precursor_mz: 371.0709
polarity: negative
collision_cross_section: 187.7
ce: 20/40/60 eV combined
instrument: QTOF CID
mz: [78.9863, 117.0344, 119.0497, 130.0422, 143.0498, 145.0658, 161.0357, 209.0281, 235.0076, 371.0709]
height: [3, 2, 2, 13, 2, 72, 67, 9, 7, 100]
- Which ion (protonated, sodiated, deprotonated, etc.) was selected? [M-H]-
- Monoisotopic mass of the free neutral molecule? 372.0780
- Give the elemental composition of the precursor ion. C18H15N2O5S-
- Which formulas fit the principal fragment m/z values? 235.0076 C11H7O4S-; 209.0281 C10H9O3S-; 161.0357 C8H5N2O2-; 130.0422 C9H6O-
- Fragment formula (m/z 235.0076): C11H7O4S-
- Neutral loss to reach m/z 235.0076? C7H8N2O
- Molecular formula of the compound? C18H16N2O5S
- Total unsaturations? 12
- What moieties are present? amide, benzene ring, furan
- Molecular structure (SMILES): CS(=O)(=O)Cc1c(C(=O)Nc2cccc(C(N)=O)c2)oc2ccccc12
